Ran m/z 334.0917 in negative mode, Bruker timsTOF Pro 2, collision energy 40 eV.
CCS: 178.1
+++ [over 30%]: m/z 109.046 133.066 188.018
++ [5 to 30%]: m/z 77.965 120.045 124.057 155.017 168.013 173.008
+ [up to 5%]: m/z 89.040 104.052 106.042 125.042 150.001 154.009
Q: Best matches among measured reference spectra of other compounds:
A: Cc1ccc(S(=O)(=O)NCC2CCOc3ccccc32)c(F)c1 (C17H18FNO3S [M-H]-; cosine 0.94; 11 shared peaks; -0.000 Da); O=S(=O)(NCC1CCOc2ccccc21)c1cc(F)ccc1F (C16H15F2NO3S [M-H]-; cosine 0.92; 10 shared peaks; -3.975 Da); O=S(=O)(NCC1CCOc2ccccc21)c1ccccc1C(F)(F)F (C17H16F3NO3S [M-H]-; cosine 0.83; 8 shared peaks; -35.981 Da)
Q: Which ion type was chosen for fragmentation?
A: [M-H]-
Q: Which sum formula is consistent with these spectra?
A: C17H18FNO3S
Q: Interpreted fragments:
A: 188.018 C7H7FNO2S-, 173.008 C7H6FO2S-, 168.013 C7H6NO2S-, 155.017 C7H7O2S-, 133.066 C9H9O-, 109.046 C7H6F-, 89.040 C7H5-, 77.965 NO2S-
Q: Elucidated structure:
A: Cc1cccc(F)c1S(=O)(=O)NCC1CCOc2ccccc21
